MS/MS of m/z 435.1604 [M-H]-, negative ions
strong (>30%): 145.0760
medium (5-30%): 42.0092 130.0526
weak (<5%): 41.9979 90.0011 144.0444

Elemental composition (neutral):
C22H24N6O2S
What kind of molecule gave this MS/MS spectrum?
Tetrazoles
Putative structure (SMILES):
CCc1ccccc1-n1nnnc1SCC(=O)NCCc1c[nH]c2cc(OC)ccc12
Best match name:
2-[1-(2-ethylphenyl)tetrazol-5-yl]sulfanyl-N-[2-(6-methoxy-1H-indol-3-yl)ethyl]acetamide
Instrument:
Orbitrap ID-X
Which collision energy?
NCE 60
